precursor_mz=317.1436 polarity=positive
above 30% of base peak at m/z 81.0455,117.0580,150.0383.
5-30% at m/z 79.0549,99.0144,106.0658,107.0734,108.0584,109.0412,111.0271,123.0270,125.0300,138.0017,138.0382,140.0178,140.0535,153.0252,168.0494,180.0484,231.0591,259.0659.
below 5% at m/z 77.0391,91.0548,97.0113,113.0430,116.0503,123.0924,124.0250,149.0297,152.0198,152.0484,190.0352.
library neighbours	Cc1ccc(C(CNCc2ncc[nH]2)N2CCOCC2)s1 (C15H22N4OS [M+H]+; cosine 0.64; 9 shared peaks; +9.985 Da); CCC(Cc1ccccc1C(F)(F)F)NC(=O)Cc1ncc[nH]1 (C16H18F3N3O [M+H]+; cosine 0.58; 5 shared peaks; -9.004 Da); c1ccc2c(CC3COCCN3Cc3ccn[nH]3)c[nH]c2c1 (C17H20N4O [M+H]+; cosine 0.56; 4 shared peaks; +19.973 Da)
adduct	[M+H]+
neutral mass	316.1358
candidate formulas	C16H20N4OS (+1.7 ppm), C15H25ClN2OS (-4.1 ppm), C11H20F4N4S (+5.8 ppm), C18H21ClN2O (+6.6 ppm); 43 CHNOPSFCl formulas within 10 ppm
formula	C16H20N4OS
smiles	CC(C)c1csc2nc(Cc3ccn(C(C)C)n3)[nH]c(=O)c12
instrument	Bruker timsTOF Pro 2
collision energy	60 eV
ccs	175.9
